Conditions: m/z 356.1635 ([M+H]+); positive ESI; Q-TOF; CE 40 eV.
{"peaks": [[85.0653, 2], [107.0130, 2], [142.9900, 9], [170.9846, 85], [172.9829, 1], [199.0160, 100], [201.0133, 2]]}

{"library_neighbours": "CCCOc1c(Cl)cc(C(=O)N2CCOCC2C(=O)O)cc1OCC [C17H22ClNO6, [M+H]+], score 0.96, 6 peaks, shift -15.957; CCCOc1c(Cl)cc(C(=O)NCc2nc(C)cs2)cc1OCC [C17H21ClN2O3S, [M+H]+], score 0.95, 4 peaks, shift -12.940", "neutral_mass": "355.1550", "candidate_formulas": "C14H27F2N3OS2 (-0.4 ppm), C18H26ClNO4 (+3.3 ppm), C16H26ClN5S (-9.9 ppm); 57 CHNOPSFCl formulas within 10 ppm", "formula": "C18H26ClNO4", "smiles": "CCCOc1c(Cl)cc(C(=O)N(C)C2CC(OC)C2)cc1OCC", "name": "3-chloro-5-ethoxy-N-methyl-4-propoxy-N-[(1s,3s)-3-methoxycyclobutyl]benzamide"}
